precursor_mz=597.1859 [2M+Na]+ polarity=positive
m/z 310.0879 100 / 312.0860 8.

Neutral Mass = 287.0980
Formula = C16H17NO2S
Precursor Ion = C32H34N2NaO4S2+
Instrument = Bruker timsTOF Pro 2
Collision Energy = 20 eV
Ccs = 241.5
